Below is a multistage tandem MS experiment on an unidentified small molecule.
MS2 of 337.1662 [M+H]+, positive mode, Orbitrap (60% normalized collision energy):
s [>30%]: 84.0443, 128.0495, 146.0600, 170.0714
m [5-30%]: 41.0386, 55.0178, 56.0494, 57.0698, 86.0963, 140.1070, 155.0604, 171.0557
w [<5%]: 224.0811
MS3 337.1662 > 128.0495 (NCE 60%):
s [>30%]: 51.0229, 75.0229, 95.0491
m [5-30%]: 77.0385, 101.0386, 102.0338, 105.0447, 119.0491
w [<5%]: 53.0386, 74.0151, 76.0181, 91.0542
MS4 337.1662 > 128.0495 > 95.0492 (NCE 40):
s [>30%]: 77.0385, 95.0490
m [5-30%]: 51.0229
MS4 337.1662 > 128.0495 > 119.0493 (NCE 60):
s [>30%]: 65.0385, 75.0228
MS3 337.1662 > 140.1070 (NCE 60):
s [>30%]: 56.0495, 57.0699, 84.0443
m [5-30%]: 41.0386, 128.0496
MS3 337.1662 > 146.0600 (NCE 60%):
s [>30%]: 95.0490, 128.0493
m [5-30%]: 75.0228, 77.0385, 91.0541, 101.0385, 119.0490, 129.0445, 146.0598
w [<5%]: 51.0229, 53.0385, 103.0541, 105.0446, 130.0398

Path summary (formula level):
C19H21N4O2+ -(C10H15N3O2)-> C9H6N+
C19H21N4O2+ -(C11H7N3O)-> C8H14NO+
{"formula": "C19H20N4O2", "smiles": "CC(C)CN1CC(c2nc(-c3nccc4ccccc34)no2)CC1=O"}
